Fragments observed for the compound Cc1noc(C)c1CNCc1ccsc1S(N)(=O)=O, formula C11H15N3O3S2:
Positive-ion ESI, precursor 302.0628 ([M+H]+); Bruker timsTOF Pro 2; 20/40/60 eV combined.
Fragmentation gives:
68.051 8 C4H6N+
95.991 3
110.061 100 C6H8NO+
139.963 4 C5H2NS2+
175.984 19 C5H6NO2S2+
193.011 22 C5H9N2O2S2+
302.064 4 C11H16N3O3S2+
Collision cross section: 166.2
